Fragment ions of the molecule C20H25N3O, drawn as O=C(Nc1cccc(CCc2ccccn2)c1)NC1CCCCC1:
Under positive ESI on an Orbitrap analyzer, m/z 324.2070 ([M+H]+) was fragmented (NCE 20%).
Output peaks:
major (above 30% of base peak) at m/z 324.2063 [C20H26N3O+].
moderate (5-30%) at m/z 225.1019 [C14H13N2O+].
minor (below 5%) at m/z 199.1225 [C13H15N2+] / 242.1280 [C14H16N3O+].
